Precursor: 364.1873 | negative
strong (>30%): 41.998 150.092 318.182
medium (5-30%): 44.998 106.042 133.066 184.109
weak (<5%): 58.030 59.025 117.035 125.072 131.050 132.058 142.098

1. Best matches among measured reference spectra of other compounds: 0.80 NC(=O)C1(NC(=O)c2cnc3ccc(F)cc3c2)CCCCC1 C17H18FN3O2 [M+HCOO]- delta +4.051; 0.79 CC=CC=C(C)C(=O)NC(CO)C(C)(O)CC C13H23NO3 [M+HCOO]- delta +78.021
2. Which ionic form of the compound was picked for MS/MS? [M+HCOO]-
3. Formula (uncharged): C17H25N3O3
4. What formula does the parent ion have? C18H26N3O5-
5. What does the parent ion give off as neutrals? CH2O2 (formic acid from the adduct) to 318.182
6. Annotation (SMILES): O=C(NC(C)Cc1ccc(O)cc1)NC1CCN(C(C)=O)CC1
7. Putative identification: 1-(1-acetylpiperidin-4-yl)-3-[1-(4-hydroxyphenyl)propan-2-yl]urea
8. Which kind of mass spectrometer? Orbitrap ID-X, MSn scans merged into one pseudo-MS2
9. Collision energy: merged NCE 15/20/40/60
